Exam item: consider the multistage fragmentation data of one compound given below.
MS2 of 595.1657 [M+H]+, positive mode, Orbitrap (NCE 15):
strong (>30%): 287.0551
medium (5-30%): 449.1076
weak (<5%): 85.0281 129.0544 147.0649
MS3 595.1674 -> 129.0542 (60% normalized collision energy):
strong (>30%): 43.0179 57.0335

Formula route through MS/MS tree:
C27H31O15+ -(C21H22O12)-> C6H9O3+
formula: C27H30O15
smiles: CC1OC(OC2C(Oc3c(-c4ccc(O)cc4)oc4cc(O)cc(O)c4c3=O)OC(CO)C(O)C2O)C(O)C(O)C1O
name: Kaempferol-3-glucorhamnoside
reported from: Ginkgo biloba, Clitoria ternatea, Allium ursinum, among others
